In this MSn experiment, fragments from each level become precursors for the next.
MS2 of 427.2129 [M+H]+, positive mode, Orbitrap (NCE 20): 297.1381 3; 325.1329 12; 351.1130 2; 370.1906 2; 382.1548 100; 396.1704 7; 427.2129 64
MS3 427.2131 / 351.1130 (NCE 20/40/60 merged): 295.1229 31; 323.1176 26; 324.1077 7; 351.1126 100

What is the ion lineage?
C26H27N4O2+, minus C3H12N2 gives C23H15N2O2+
- Based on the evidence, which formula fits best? C26H26N4O2
- What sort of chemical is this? Indoles and derivatives / Indolecarboxylic acids and derivatives
- In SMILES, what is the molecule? CNC(=O)c1ccc2c(C(=Nc3cccc(CN(C)C)c3)c3ccccc3)c(O)[nH]c2c1
- Identify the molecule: MEK inhibitor
